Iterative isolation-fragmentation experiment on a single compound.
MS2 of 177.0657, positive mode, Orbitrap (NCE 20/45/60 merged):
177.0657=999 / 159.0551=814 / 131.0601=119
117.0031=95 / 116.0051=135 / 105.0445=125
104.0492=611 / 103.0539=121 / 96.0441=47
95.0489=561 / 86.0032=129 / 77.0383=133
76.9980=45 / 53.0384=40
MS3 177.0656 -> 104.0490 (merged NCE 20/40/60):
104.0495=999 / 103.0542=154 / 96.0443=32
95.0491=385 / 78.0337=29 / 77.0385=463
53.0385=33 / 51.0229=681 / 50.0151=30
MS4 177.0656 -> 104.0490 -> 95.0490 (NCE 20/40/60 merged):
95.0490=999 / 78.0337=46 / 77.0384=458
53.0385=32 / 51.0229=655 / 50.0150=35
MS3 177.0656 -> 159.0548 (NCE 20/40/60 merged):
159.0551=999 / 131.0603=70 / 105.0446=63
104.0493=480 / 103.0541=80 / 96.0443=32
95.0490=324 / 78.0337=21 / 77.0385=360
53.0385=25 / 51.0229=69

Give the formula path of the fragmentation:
C9H9N2O2+ -(H2O)-> C9H7N2O+
Question: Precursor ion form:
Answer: [M+H]+
Question: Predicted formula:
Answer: C9H8N2O2
Question: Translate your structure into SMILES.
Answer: Cc1ccc2[nH]nc(C(=O)O)c2c1
